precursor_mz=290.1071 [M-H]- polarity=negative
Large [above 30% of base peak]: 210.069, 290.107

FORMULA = C15H18ClN3O
SMILES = C(c1cccc(Cl)c1)C(C)(C)C(=O)NCc1cc[nH]n1
INSTRUMENT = Bruker timsTOF Pro 2
COLLISION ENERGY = 20 eV
CCS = 167.2
